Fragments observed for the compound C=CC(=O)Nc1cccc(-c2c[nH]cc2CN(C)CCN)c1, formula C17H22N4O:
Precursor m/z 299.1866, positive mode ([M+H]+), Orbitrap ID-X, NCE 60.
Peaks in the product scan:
44.0495 : 70 [C2H6N+] / 55.0178 : 117 [C3H3O+] / 58.0651 : 999 [C3H8N+] / 75.0916 : 159 [C3H11N2+] / 144.0809 : 99 [C10H10N+] / 145.0648 : 54 / 154.0654 : 101 [C11H8N+] / 156.0809 : 33 [C11H10N+] / 167.0733 : 33 [C12H9N+] / 169.0764 : 53 [C11H9N2+] / 171.0920 : 307 [C11H11N2+] / 172.0761 : 88 / 180.0811 : 98 [C13H10N+] / 182.0843 : 110 [C12H10N2+] / 183.0921 : 198 [C12H11N2+] / 190.0655 : 43 / 192.0686 : 113 [C13H8N2+] / 206.0844 : 38 [C14H10N2+] / 207.0922 : 141 [C14H11N2+] / 225.1028 : 57 [C14H13N2O+]
